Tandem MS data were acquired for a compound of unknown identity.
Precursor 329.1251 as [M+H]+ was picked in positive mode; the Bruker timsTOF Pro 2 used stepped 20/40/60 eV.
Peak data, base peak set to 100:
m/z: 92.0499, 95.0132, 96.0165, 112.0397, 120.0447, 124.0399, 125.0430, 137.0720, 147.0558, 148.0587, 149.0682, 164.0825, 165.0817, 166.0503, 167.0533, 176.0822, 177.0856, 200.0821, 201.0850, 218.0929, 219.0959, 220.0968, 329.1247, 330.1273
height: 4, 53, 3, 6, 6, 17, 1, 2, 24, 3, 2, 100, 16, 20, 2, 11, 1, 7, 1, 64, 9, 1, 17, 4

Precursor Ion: C16H17N4O4+
Formula: C16H16N4O4
Groups: amide; furan; pyrimidine
Smiles: Cc1oc2ncnc(NC(=O)CCNC(=O)c3ccco3)c2c1C
